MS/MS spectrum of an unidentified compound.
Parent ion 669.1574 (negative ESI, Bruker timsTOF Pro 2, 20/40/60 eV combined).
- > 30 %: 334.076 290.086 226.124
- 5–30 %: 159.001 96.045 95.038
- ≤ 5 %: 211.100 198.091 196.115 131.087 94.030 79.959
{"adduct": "[2M-H]-", "formula": "C16H17NO5S", "smiles": "Cc1ccccc1C1(NS(=O)(=O)c2cc(C)c(C(=O)O)o2)CC1", "name": "3-methyl-5-{[1-(2-methylphenyl)cyclopropyl]sulfamoyl}furan-2-carboxylic acid"}
